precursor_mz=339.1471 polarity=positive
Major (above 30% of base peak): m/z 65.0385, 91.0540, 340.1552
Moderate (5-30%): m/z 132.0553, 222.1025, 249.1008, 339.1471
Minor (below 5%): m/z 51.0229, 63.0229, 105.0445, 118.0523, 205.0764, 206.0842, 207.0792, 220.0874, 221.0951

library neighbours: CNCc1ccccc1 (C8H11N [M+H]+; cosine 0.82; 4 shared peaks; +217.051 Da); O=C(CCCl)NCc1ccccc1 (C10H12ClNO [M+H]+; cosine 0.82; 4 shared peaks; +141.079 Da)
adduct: [M]+
formula: C21H17N5
smiles: c1ccc(Cn2c3ccccc3n3c(Nc4ccccc4)nnc23)cc1
instrument: Orbitrap ID-X, MSn scans merged into one pseudo-MS2
collision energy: NCE 20/30/40/60 merged
